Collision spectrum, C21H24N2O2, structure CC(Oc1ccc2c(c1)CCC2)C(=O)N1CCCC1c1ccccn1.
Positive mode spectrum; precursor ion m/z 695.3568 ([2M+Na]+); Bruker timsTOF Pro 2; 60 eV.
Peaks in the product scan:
| m/z | rel. int. |
|---|---|
| 359.173 | 100 |
| 92.047 | 13 |
| 171.093 | 10 |
